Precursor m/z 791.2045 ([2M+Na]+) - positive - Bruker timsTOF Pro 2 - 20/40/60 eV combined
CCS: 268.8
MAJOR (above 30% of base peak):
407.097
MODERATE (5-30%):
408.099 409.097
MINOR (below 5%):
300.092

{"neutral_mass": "384.1068", "formula": "C16H18F2N4O3S"}
